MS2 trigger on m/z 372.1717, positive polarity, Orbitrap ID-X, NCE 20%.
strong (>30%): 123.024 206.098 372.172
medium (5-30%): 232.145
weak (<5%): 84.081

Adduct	[M+H]+
Formula	C20H22FN3O3
Smiles	O=C(NC1CCN(C(=O)c2ccccc2F)CC1)c1onc2c1CCCC2
